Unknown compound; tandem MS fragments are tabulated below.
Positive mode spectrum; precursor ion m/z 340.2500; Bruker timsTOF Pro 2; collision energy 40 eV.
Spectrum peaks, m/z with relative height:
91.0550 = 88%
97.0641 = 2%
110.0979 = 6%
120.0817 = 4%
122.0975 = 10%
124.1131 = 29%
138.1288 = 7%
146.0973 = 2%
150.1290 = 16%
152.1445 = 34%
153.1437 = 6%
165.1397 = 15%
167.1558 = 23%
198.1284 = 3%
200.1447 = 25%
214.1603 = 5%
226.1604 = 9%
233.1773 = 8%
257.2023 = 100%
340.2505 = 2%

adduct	[M+H]+
fragments	257.2023 C17H25N2+; 200.1447 C14H18N+; 152.1445 C10H18N+; 124.1131 C8H14N+; 91.0550 C7H7+
diagnostic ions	91.0550 = benzyl/tropylium
formula	C20H29N5
rdbe	9
groups	tertiary amine; benzene ring; piperidine
smiles	Cn1cnnc1CN1CCC2(CCN(Cc3ccccc3)CC2)CC1
